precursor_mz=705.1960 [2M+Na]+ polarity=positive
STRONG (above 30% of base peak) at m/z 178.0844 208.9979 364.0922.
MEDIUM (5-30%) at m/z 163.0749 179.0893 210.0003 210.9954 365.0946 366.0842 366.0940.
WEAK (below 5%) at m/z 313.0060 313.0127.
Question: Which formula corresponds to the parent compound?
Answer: C16H20ClNO5
Question: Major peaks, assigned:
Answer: 364.0922 C16H20ClNNaO5+, 178.0844 C8H13NNaO2+
Question: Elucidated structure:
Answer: O=C(O)CCN(C(=O)COc1ccccc1Cl)C1CCOCC1
Question: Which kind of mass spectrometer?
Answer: Bruker timsTOF Pro 2
Question: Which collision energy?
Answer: 60 eV
Question: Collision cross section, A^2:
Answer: 255.6
